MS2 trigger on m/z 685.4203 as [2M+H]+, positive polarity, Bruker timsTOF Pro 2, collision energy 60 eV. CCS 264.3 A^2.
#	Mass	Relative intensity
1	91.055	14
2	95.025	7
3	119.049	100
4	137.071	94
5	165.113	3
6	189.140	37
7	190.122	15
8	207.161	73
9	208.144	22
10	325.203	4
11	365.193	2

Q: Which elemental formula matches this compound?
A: C19H26N4O2
Q: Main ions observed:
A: 208.144 C11H18N3O+, 207.161 C11H19N4+, 190.122 C12H16NO+, 189.140 C12H17N2+, 137.071 C7H9N2O+, 119.049 C8H7O+, 95.025 C4H3N2O+, 91.055 C7H7+
Q: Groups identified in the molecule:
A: amide; benzene ring; pyrazole
Q: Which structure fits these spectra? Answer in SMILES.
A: C(=O)(NC(C)C(C)NC(=O)c1cnn(CCC)c1)c1ccccc1C
